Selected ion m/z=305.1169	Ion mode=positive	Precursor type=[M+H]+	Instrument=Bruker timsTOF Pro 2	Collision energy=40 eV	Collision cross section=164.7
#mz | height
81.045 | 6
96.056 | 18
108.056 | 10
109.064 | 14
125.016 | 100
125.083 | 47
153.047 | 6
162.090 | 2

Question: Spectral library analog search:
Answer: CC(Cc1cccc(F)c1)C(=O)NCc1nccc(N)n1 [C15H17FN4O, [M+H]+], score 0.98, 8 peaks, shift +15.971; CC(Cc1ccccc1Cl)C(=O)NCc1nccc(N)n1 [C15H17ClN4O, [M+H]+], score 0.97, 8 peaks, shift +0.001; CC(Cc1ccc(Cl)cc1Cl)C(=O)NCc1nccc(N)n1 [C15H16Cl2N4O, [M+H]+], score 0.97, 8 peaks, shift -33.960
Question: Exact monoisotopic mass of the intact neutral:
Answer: 304.1091
Question: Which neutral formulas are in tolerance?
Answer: C15H17ClN4O (+1.8 ppm), C9H18F2N2O7 (+4.7 ppm), C14H21ClO5 (+6.2 ppm), C18H15F3O (+7.0 ppm), C10H19F3N2O3S (+9.1 ppm); 53 CHNOPSFCl formulas within 10 ppm
Question: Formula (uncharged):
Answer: C15H17ClN4O
Question: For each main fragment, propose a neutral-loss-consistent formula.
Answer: 125.083 C5H9N4+, 125.016 C7H6Cl+, 96.056 C4H6N3+
Question: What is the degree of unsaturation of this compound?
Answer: 9
Question: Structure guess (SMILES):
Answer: CC(Cc1ccc(Cl)cc1)C(=O)NCc1nccc(N)n1
